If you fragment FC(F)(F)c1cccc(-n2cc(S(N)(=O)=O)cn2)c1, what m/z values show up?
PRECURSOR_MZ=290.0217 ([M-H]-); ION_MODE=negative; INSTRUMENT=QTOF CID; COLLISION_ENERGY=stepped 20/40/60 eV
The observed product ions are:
major [over 30%]: 211.049 290.022 160.038
moderate [5 to 30%]: 184.038 77.966 263.011 209.034 144.025
CCS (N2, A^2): 162.2
